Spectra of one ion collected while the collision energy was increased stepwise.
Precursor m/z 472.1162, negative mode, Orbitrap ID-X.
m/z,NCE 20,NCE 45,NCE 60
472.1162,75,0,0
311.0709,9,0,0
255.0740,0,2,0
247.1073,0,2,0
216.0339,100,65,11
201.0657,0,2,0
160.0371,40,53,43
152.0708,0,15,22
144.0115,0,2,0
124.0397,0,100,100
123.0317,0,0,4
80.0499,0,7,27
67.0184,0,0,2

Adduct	[M-H]-
Fragments	216.0339 C8H10NO4S-; 152.0708 C8H10NO2-; 80.0499 C5H6N-
Formula	C20H22F3N3O5S
Smiles	S(=O)(=O)(c1cc(C(=O)OCC)n(C)c1)N1CCCC1C(=O)Nc1cccc(C(F)(F)F)c1
Name	ETHYL 1-METHYL-4-[(2-{[3-(TRIFLUOROMETHYL)PHENYL]CARBAMOYL}PYRROLIDIN-1-YL)SULFONYL]-1H-PYRROLE-2-CARBOXYLATE
